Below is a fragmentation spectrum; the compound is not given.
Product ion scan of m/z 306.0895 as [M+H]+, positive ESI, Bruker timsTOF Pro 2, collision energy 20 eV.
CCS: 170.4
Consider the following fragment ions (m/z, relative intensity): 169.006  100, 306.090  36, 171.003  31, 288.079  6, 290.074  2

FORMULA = C16H16ClNO3
GROUPS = amide, alcohol, methoxy, benzene ring, aryl chloride
NAME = 2-chloro-N-[4-(2-hydroxyethyl)phenyl]-6-methoxybenzamide
SMILES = COc1cccc(Cl)c1C(=O)Nc1ccc(CCO)cc1
